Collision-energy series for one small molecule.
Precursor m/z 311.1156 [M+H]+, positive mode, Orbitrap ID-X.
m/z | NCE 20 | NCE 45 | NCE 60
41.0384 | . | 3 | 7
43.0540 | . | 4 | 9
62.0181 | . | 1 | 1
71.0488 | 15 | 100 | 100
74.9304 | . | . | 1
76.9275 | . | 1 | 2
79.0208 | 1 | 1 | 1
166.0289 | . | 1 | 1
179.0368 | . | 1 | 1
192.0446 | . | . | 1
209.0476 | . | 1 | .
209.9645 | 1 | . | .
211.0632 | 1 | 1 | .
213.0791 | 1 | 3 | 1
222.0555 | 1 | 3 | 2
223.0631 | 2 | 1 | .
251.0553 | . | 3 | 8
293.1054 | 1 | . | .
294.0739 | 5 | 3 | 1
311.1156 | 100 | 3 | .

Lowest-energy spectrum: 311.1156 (C15H20ClN2O3+) on top. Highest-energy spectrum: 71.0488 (C4H7O+) on top.
Question: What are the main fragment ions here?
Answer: 71.0488 C4H7O+
Question: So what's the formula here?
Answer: C15H19ClN2O3
Question: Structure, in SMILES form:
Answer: O=C(Nc1ccc(Cl)cc1N1CCOCC1)C1CCCO1
